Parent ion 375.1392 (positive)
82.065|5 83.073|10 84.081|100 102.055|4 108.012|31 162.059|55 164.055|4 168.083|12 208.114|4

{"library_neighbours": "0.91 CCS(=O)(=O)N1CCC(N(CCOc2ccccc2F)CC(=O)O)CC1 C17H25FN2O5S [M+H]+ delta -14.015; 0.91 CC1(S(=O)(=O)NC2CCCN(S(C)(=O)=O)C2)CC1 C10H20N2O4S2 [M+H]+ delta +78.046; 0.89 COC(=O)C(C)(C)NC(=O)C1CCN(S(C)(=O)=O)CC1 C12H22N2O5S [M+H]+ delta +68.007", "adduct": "[M+H]+", "candidate_formulas": "C16H23FN2O5S (+2.0 ppm), C12H28ClN4O3PS (+2.9 ppm), C13H22ClF3N4O3 (-3.6 ppm), C17H14N10O (-8.8 ppm), C12H25ClFN4O4P (+8.9 ppm); 115 CHNOPSFCl formulas within 10 ppm", "formula": "C16H23FN2O5S", "diagnostic_ions": "84.081 = tetrahydropyridinium (piperidine type)", "smiles": "CS(=O)(=O)N1CCC(N(CCOc2ccc(F)cc2)CC(=O)O)CC1", "instrument": "Bruker timsTOF Pro 2", "collision_energy": "40 eV", "ccs": "187.2"}
